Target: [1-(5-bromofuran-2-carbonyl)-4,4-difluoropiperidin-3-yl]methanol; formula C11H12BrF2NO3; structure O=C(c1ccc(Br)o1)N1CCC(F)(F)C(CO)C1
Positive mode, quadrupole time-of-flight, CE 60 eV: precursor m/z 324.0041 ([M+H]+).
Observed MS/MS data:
**+++, above 30% of base peak** 116.9340	172.9237
**++, 5-30%** 144.9292
**+, below 5%** 66.0107
